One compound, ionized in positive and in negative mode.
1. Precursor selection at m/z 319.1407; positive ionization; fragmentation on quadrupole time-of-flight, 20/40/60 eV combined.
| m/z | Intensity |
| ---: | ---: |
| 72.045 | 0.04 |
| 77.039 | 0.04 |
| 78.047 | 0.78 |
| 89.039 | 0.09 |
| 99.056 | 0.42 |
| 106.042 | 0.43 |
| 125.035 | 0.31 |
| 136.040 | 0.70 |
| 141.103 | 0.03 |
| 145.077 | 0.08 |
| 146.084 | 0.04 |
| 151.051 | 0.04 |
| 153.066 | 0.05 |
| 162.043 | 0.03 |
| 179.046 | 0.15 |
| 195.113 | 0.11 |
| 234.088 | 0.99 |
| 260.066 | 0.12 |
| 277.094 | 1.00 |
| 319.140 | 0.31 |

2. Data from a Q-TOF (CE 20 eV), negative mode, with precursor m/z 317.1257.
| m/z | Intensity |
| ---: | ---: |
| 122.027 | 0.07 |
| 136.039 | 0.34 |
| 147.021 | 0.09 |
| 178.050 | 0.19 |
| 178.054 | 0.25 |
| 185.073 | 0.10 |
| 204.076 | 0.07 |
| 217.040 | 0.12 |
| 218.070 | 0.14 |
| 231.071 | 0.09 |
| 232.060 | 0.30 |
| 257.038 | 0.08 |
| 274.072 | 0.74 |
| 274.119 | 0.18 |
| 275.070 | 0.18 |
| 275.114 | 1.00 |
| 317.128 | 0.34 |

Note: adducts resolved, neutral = 318.1334 from 319.1407 as [M+H]+, 318.1330 from 317.1257 as [M-H]-.
FORMULA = C15H18N4O4
FRAGMENTS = from the [M+H]+ precursor, 277.094 C12H13N4O4+; 234.088 C11H12N3O3+; 136.040 C7H6NO2+; 106.042 C5H4N3+; 78.047 C6H6+
SMILES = Cc1cc(NC(=O)N(Cc2ccc([N+](=O)[O-])cc2)C(C)C)no1
NAME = 3-(5-methyl-1,2-oxazol-3-yl)-1-[(4-nitrophenyl)methyl]-1-(propan-2-yl)urea
